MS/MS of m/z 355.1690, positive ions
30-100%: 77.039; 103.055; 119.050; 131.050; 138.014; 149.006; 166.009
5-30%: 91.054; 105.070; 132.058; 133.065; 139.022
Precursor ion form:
[M+H]+
Candidate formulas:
C16H24FN4O2P (-1.0 ppm), C17H26N2O4S (+1.1 ppm), C22H23FO3 (-4.0 ppm), C18H27O5P (+6.0 ppm); 60 CHNOPSFCl formulas within 10 ppm
Give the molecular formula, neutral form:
C17H26N2O4S
Annotate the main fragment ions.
166.009 C8H6O2S+, 149.006 C8H5OS+, 131.050 C9H7O+, 103.055 C8H7+, 77.039 C6H5+
Which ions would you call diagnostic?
77.039 = phenyl
Deduced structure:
Cc1cc(C(=O)N(C)C2CCCC2O)cc(S(=O)(=O)N(C)C)c1C
Instrument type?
Bruker timsTOF Pro 2
CE:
60 eV
CCS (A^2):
185.4
